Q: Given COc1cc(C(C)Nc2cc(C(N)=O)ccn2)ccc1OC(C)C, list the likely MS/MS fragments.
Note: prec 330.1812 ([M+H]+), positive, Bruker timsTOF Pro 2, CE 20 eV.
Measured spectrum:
138.0666 6
151.0759 100
164.0823 9
193.1226 33
